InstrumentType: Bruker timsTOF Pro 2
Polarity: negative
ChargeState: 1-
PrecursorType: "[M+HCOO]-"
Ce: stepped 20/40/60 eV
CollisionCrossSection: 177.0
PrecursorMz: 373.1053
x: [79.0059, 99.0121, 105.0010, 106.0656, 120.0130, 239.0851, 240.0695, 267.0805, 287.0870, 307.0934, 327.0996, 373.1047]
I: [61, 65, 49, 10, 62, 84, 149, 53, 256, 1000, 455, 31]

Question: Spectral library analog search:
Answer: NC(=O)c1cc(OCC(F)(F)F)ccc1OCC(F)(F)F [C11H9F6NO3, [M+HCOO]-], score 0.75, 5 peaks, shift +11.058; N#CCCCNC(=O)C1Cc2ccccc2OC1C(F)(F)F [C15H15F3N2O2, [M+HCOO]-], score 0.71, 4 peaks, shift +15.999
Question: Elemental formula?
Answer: C12H19F3N2O3S
Question: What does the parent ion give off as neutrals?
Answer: CH2O2 (formic acid from the adduct) to 327.0996
Question: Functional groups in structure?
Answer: amide, sulfonamide, piperidine, trifluoromethyl
Question: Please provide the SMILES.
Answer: O=C(CCC(F)(F)F)NC1CCN(S(=O)(=O)C2CC2)CC1
